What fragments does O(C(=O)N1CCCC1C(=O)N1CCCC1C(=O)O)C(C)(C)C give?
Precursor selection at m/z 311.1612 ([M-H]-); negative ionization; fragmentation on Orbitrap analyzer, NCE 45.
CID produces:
41.9980 [0.20](CNO-) 57.0340 [0.59](C3H5O-) 73.0652 [0.86](C4H9O-) 114.0554 [0.55](C5H8NO2-) 124.0397 [0.22](C6H6NO2-)
165.0660 [1.00](C8H9N2O2-) 193.0972 [0.50](C10H13N2O2-) 211.1079 [0.37](C10H15N2O3-)
